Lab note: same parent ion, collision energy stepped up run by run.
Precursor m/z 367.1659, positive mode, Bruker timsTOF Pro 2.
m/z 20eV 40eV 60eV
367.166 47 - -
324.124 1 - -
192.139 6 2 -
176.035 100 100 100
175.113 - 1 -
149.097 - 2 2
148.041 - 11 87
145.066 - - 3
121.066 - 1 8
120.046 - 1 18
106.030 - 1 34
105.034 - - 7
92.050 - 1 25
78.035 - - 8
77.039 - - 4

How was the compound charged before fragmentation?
[M+H]+
Exercise: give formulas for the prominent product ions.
176.035 C9H6NO3+, 148.041 C8H6NO2+, 120.046 C7H6NO+, 106.030 C6H4NO+, 92.050 C6H6N+
Q: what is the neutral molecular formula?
C21H22N2O4
Propose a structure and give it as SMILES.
COc1ccc2c(c1)CC(C)N(C(=O)c1ccc3c(c1)OCC(=O)N3)C2C
